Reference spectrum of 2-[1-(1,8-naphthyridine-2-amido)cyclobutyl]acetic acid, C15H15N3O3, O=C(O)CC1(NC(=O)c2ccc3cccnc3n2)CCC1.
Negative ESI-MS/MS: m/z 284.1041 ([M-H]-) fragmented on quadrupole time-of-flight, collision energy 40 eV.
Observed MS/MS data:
5-30% at m/z 129.0445; 284.1071.
>30% at m/z 143.0616; 172.0508.
CCS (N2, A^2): 172.9
